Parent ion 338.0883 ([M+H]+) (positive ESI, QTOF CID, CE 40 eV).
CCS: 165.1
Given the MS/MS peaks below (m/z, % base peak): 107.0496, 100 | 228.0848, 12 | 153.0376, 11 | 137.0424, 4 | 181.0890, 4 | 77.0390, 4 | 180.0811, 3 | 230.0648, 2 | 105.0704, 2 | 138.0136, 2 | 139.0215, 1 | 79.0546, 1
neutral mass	337.0806
precursor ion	C16H20NO3S2+
fragments	228.0848 C14H14NS+; 153.0376 C8H9OS+; 137.0424 C8H9S+
formula	C16H19NO3S2
smiles	CCS(=O)(=O)c1ccccc1NCc1ccc(S(C)=O)cc1
name	2-(ethanesulfonyl)-N-[(4-methanesulfinylphenyl)methyl]aniline
